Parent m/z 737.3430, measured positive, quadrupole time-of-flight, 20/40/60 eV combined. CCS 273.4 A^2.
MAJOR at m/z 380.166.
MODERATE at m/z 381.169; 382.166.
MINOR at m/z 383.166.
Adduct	[2M+Na]+
Formula	C21H27NO2S
